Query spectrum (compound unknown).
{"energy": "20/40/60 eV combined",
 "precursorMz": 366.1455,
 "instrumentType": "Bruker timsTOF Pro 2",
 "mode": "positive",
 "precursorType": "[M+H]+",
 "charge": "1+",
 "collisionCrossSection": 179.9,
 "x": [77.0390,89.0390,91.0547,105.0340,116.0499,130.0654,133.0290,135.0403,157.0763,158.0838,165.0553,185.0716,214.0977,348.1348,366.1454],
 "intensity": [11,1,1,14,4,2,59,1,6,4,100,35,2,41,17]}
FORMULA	C20H19N3O4
GROUPS	carboxylic acid; amide; methoxy; benzene ring; pyrazole
SMILES	COc1ccc(CNC(=O)c2ccc(-n3nccc3C)cc2)cc1C(=O)O
